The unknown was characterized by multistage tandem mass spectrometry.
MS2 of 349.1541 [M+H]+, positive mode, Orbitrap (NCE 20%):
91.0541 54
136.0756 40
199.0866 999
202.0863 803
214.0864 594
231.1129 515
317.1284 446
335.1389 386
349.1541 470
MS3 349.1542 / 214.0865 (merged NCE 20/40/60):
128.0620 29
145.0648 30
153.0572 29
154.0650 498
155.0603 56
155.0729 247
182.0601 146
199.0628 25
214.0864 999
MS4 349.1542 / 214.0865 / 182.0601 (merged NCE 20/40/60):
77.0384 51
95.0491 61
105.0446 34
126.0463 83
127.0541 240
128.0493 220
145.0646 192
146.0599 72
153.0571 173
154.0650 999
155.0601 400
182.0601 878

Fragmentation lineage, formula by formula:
C21H21N2O3+, minus C8H9NO gives C13H12NO2+, minus CH4O gives C12H8NO+
1. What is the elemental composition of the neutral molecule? C21H20N2O3
2. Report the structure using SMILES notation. COC(=O)c1ccc2[nH]c3c(c2c1)CCN(C(=O)Cc1ccccc1)C3
